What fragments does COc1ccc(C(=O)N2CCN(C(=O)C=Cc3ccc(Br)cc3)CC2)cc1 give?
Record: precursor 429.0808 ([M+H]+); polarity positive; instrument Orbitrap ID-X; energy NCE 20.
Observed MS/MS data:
TALL, over 30% | 135.044
MEDIUM, 5 to 30% | 208.960
SHORT, up to 5% | 221.129
